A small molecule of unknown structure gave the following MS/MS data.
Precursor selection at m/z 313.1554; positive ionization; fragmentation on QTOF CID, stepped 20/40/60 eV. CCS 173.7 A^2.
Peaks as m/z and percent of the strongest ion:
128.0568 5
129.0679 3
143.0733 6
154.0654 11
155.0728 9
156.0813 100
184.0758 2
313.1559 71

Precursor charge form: [M+H]+. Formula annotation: C18H20N2O3. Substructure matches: carboxylic acid, amide, benzene ring, pyridine, pyrrolidine. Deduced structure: CC1CN(C(=O)CCc2ccnc3ccccc23)CC1C(=O)O.
